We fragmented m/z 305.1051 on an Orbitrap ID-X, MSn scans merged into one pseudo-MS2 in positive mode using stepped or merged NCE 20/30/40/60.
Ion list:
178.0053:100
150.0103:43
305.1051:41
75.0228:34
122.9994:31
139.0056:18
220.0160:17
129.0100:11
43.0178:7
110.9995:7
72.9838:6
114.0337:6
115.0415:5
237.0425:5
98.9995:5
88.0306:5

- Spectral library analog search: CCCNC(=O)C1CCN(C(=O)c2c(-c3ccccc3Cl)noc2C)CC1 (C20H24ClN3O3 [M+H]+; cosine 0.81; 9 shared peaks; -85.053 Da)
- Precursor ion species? [M+H]+
- Formulas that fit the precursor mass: C16H17ClN2O2 (-0.1 ppm), C14H13FN4O3 (+2.2 ppm), C14H21FO2S2 (+3.7 ppm); 24 CHNOPSFCl formulas within 5 ppm
- What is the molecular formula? C16H17ClN2O2
- Deduce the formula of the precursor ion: C16H18ClN2O2+
- Substructures: amide; benzene ring; aryl chloride
- Best-matching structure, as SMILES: Cc1onc(-c2ccccc2Cl)c1C(=O)NC1CCCC1
